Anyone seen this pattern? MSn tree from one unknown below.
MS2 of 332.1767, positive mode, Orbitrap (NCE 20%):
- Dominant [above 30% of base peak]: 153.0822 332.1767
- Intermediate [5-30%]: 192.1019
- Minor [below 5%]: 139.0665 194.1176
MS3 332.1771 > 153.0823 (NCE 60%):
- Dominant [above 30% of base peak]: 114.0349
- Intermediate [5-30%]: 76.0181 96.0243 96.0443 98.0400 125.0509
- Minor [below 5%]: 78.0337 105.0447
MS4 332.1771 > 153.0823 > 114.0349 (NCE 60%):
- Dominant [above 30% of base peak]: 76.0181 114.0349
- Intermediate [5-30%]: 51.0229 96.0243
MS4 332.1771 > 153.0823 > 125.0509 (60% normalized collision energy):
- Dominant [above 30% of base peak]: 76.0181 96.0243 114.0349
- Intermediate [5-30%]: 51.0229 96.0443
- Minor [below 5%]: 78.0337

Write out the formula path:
C18H23FN3O2+ -(C10H13NO2)-> C8H10FN2+ -(C2H4)-> C6H6FN2+
Q: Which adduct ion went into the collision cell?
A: [M+H]+
Q: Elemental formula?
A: C18H22FN3O2
Q: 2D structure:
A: COc1cc(OC)cc(N2CCCN(c3cccc(F)n3)CC2)c1
